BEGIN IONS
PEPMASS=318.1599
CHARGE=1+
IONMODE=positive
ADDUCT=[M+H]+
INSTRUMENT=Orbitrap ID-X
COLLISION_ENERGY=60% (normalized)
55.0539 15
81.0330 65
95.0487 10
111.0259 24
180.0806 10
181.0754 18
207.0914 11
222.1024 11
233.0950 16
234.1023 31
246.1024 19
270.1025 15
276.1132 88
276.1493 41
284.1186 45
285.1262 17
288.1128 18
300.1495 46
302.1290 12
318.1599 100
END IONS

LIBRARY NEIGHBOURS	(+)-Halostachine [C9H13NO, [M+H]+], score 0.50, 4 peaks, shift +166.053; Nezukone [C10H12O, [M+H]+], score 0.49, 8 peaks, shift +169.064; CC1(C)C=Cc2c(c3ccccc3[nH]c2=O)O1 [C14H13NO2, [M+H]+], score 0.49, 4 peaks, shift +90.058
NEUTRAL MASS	317.1528
FORMULA	C20H19N3O
PRECURSOR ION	C20H20N3O+
FRAGMENTS	300.1495 C20H18N3+; 284.1186 C19H14N3+; 276.1493 C18H18N3+; 276.1132 C17H14N3O+; 81.0330 C5H5O+
SMILES	CC1(C)CC(=O)c2c(nn(-c3ccccc3)c2-c2cccnc2)C1
